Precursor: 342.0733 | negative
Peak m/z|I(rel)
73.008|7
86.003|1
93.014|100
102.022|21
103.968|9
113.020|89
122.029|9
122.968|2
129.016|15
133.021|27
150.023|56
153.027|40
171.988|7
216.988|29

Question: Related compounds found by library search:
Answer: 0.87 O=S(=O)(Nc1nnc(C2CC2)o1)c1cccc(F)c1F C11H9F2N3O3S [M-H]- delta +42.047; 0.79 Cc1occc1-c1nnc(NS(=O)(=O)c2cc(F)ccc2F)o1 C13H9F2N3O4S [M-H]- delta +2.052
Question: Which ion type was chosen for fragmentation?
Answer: [M-H]-
Question: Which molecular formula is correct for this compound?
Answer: C14H15F2N3O3S
Question: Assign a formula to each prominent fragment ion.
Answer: 113.020 C6H3F2-, 93.014 C6H2F-, 73.008 C6H-
Question: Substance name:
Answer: N-[5-(cyclopentylmethyl)-1,3,4-oxadiazol-2-yl]-2,6-difluorobenzene-1-sulfonamide
Question: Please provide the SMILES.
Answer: O=S(=O)(Nc1nnc(CC2CCCC2)o1)c1c(F)cccc1F
Question: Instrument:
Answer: Bruker timsTOF Pro 2
Question: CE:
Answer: 60 eV
Question: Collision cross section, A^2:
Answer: 174.7
